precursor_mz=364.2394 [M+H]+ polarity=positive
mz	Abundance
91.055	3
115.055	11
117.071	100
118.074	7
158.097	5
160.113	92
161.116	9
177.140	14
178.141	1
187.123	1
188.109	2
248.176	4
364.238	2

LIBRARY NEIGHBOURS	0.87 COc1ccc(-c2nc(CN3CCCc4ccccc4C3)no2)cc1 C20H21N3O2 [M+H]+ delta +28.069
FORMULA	C23H29N3O
GROUPS	amide; tertiary amine; aniline nitrogen; benzene ring; pyrrolidine
SMILES	CN(CC(=O)NCC1CCN(c2ccccc2)C1)C1Cc2ccccc2C1
NAME	2-[(2,3-dihydro-1H-inden-2-yl)(methyl)amino]-N-[(1-phenylpyrrolidin-3-yl)methyl]acetamide
INSTRUMENT	Bruker timsTOF Pro 2
COLLISION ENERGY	40 eV
CCS	190.0
